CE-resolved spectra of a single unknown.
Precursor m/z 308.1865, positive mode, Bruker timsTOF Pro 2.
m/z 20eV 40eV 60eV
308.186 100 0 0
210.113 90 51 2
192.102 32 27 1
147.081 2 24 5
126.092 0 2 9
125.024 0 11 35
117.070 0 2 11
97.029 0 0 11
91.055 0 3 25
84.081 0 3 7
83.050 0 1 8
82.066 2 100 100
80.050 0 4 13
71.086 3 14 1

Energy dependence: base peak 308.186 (C17H26NO4+) at low CE -> 82.066 (C5H8N+) at high CE.
{"adduct": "[M+H]+", "formula": "C17H25NO4", "smiles": "CC(C)C(C)C(=O)N1CCC(Cc2occc2C(=O)O)CC1"}
